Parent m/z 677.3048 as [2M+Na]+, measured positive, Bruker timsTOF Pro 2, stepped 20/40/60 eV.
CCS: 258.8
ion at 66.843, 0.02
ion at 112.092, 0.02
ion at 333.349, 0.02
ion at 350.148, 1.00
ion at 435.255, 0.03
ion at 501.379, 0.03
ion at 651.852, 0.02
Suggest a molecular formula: C18H21N3O3. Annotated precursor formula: C36H42N6NaO6+.
